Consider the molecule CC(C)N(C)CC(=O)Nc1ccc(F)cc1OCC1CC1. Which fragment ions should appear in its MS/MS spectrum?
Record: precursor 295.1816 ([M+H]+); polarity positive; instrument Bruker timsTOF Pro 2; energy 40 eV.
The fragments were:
S above 30% of base peak at m/z 86.096 [C5H12N+].
M 5-30% at m/z 98.097 [C6H12N+], 140.051 [C7H7FNO+].
W below 5% at m/z 138.036 [C7H5FNO+].
CCS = 170.3
